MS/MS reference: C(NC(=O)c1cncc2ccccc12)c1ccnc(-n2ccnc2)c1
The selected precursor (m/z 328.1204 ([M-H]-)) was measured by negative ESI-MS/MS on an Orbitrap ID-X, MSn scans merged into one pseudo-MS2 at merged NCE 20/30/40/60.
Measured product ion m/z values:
strong (over 30%) at m/z 328.1197 [C19H14N5O-],199.0623 [C10H7N4O-],144.0567 [C8H6N3-],67.0300 [C3H3N2-].
medium (5 to 30%) at m/z 128.0503 [C9H6N-],117.0460 [C7H5N2-],93.0458,50.0035 [C3N-].
